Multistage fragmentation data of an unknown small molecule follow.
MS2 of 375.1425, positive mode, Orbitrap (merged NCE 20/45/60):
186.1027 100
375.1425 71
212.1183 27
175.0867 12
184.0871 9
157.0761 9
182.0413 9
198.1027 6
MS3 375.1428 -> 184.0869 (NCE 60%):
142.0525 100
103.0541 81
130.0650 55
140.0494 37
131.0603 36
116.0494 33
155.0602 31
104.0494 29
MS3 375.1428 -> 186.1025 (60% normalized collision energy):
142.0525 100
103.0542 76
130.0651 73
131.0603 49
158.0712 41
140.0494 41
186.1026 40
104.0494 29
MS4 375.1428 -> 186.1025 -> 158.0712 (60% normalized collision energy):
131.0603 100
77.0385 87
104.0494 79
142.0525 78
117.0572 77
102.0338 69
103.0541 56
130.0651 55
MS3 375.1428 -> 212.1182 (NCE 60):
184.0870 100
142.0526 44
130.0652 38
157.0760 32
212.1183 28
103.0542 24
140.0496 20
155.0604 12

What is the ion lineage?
C19H18F3N4O+ -(C8H8F3NO)-> C11H10N3+
C19H18F3N4O+ -(C8H6F3NO)-> C11H12N3+ -(C2H4)-> C9H8N3+
C19H18F3N4O+ -(C6H4F3NO)-> C13H14N3+
adduct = [M+H]+
formula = C19H17F3N4O
smiles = N#Cc1cc2c(nc1N1CC(Oc3ccnc(C(F)(F)F)c3)C1)CCCC2
